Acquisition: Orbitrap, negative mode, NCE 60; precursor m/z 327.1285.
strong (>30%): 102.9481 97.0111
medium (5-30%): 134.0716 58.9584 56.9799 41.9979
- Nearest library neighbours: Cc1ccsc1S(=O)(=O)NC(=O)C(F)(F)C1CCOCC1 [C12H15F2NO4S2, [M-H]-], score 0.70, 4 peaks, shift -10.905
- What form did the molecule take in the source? [M-H]-
- Neutral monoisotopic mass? 328.1358
- Which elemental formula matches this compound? C17H20N4OS
- Interpreted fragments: 97.0111 C5H5S-, 41.9979 CNO-
- Predicted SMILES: Cc1ccc(C(=O)NC2CCN(c3ncnc4c3CCC4)C2)s1
- Annotated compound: N-(1-{5H,6H,7H-CYCLOPENTA[D]PYRIMIDIN-4-YL}PYRROLIDIN-3-YL)-5-METHYLTHIOPHENE-2-CARBOXAMIDE
